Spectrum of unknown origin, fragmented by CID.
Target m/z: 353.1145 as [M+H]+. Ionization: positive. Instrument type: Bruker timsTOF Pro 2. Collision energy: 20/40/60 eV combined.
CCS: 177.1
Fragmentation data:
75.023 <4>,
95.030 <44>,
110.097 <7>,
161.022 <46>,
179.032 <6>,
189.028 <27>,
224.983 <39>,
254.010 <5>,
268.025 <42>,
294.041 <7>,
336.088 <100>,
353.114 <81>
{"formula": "C14H19F3N2O3S", "smiles": "CC(N)C1CCCN(S(=O)(=O)c2cccc(OC(F)(F)F)c2)C1", "name": "1-{1-[3-(trifluoromethoxy)benzenesulfonyl]piperidin-3-yl}ethan-1-amine"}
